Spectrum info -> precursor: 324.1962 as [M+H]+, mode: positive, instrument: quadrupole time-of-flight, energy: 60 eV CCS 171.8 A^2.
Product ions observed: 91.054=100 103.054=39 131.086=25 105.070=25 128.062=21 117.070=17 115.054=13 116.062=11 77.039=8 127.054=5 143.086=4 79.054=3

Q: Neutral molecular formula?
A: C21H25NO2
Q: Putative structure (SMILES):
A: c1ccccc1C1(C(=O)NCCCc2ccccc2)CCOCC1
